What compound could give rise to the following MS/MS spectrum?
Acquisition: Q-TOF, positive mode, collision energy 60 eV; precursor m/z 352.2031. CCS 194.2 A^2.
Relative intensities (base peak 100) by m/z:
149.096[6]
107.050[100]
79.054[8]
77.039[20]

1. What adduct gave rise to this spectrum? [M+H]+
2. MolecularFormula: C21H25N3O2
3. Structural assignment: Cc1ccc(-c2noc(CN(C)Cc3cccc(OC(C)C)c3)n2)cc1
